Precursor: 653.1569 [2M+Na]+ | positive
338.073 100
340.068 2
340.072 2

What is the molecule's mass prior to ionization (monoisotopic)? 315.0842. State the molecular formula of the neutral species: C16H14FN3OS. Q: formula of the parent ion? C32H28F2N6NaO2S2+. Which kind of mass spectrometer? Bruker timsTOF Pro 2. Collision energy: 20 eV. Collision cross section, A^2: 252.1.
